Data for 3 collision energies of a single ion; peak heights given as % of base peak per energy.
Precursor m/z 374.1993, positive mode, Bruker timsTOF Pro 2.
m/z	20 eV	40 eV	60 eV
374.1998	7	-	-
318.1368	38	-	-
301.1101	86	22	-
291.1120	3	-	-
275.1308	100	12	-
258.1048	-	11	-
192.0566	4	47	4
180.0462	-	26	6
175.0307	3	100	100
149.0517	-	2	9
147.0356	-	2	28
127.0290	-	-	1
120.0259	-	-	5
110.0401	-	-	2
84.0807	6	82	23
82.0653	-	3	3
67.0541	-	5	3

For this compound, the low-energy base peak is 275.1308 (C14H16FN4O+) and the high-energy base peak is 175.0307 (C9H4FN2O+).
Adduct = [M+H]+
Fragments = 318.1368 C15H17FN5O2+; 301.1101 C15H14FN4O2+; 275.1308 C14H16FN4O+; 258.1048 C14H13FN3O+; 192.0566 C9H7FN3O+; 175.0307 C9H4FN2O+; 147.0356 C8H4FN2+; 84.0807 C5H10N+
Formula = C19H24FN5O2
Smiles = CC(C)(C)NC(=O)N1CCC(NC(=O)c2cc3nccnc3cc2F)CC1
